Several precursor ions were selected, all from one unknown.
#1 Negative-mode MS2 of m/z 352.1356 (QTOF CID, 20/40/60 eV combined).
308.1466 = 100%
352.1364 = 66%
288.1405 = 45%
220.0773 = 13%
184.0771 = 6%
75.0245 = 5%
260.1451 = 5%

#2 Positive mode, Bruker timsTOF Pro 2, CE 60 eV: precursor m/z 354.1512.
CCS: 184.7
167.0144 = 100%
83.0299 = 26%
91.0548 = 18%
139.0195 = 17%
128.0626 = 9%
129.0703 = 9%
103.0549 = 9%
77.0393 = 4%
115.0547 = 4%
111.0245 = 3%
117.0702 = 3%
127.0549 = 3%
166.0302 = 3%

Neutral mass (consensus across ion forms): 353.1429 from 352.1356 as [M-H]-; 353.1439 from 354.1512 as [M+H]+
FORMULA: C21H20FNO3
FRAGMENTS: from the [M-H]- precursor, 308.1466 C20H19FNO-, 220.0773 C15H10NO-, 184.0771 C12H10NO-, 75.0245 C6H3-
SMILES: O=C(O)c1ccc(C(=O)N2CC(c3ccccc3)C3CCCC32)c(F)c1
NAME: 3-fluoro-4-{3-phenyl-octahydrocyclopenta[b]pyrrole-1-carbonyl}benzoic acid
